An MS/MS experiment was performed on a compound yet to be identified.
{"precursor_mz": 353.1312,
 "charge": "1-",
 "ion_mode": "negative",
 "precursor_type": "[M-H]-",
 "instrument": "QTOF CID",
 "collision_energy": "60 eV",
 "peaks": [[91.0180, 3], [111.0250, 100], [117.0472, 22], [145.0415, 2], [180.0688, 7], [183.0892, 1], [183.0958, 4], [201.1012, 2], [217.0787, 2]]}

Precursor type [M-H]-; M(neutral) = 353.1312 + 1.0073 = 354.1385 Da.
77 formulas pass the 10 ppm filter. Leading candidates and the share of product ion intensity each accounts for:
C20H19FN2O3 +1.4 ppm, 100%
C17H20F2N2O4 -1.8 ppm, 100%
C10H17F3N8O3 +2.6 ppm, 100%
C12H18N8O5 -4.3 ppm, 100%
Although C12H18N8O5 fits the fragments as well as C20H19FN2O3 does, the formula is C20H19FN2O3 (+1.4 ppm, RDBE 12).
The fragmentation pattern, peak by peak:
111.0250 C6H4FO-, loss of C14H14N2O2
91.0180 C6H3O-, loss of C14H15FN2O2
Which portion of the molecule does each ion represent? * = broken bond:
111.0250 *Oc1ccccc1F
91.0180 *Oc1ccccc1*
Structure: O=C(COc1ccccc1F)N1c2ccccc2NC(=O)C12CCCC2 (C20H19FN2O3).
